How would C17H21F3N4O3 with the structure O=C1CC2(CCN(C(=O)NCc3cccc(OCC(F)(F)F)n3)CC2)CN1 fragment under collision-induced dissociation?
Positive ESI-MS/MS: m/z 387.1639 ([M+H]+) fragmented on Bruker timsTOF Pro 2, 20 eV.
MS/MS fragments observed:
233.054   100
155.119   49
387.165   24
190.048   7
181.098   2
Collision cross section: 186.4
